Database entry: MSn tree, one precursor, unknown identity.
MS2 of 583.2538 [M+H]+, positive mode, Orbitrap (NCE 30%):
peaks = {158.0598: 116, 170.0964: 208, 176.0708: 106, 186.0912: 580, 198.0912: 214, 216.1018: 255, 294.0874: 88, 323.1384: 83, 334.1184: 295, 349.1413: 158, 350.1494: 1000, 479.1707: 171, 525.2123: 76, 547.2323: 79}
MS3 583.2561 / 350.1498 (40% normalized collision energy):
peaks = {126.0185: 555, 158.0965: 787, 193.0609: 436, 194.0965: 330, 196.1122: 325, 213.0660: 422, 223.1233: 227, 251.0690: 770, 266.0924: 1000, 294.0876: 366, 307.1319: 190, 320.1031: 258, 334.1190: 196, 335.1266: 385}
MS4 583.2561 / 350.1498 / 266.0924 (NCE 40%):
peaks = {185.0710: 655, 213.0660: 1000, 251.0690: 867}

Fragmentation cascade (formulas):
C33H35N4O6+, minus C13H15NO3 gives C20H20N3O3+, minus C5H8O gives C15H12N3O2+
Assigned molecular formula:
C33H34N4O6
Proposed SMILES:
CC1(C)C(CO)C23N1c1ccccc1C2(O)C(OC)C1(O)C(=O)N2C=CC(C)(C)c4[nH]c5ccccc5c4C=C2C(=O)N13
Common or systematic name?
Okaramine D
Found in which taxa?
Penicillium simplicissimum
